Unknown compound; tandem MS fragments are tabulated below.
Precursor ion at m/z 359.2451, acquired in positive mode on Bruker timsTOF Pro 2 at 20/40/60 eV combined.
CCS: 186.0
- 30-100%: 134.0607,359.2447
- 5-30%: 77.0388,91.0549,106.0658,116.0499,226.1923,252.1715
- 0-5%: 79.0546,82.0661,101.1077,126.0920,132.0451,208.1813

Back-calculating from [M+H]+, 359.2451 - 1.0073 yields a neutral mass of 358.2378 Da.
Tolerance 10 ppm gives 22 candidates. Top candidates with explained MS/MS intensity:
C20H30N4O2 +2.6 ppm, 100%
C17H34ClF3N2 +4.4 ppm, 60%
C15H31ClN8 +5.0 ppm, 90%
C13H27FN10O +7.0 ppm, 91%
Highest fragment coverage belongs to C20H30N4O2, which deviates by +2.6 ppm and has RDBE 8.
Peak-by-peak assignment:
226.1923 C12H24N3O+, loss of C8H7NO
134.0607 C8H8NO+, loss of C12H23N3O
116.0499 C8H6N+, loss of C12H25N3O2
106.0658 C7H8N+, loss of C13H23N3O2
91.0549 C7H7+, loss of C13H24N4O2
Annotation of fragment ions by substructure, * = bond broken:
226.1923 *N1CCC(CC(=O)N2CCN(C)CC2)CC1
134.0607 *C(=O)c1ccccc1NC
106.0658 *c1ccccc1NC
The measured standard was 2-{1-[2-(methylamino)benzoyl]piperidin-4-yl}-1-(4-methylpiperazin-1-yl)ethan-1-one (C20H30N4O2), SMILES CNc1ccccc1C(=O)N1CCC(CC(=O)N2CCN(C)CC2)CC1.
